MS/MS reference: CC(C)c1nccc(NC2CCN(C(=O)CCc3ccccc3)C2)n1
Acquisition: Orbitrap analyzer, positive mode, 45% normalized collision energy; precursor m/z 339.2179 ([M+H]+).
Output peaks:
70.0651/83 C4H8N+|91.0542/10 C7H7+|105.0699/37 C8H9+|123.0792/4 C6H9N3+|123.0917/3 C7H11N2+|
138.1027/100 C7H12N3+|162.1028/10 C9H12N3+|178.1343/4 C10H16N3+|190.1342/23 C11H16N3+|202.1230/25 C13H16NO+|
207.1609/40 C11H19N4+|339.2186/12 C20H27N4O+
